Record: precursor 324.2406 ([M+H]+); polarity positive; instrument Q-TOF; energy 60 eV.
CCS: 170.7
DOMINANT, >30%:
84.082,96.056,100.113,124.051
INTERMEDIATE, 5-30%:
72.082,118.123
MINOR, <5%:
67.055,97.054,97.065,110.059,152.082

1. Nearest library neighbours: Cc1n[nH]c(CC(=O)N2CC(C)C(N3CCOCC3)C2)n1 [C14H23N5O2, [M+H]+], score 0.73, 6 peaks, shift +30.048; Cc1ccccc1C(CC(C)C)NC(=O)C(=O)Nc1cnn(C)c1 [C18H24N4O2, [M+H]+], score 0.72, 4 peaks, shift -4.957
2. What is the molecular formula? C16H29N5O2
3. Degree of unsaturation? 5
4. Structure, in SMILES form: CCN(CC)CCOC1CCN(C(=O)Cc2nc(C)n[nH]2)CC1
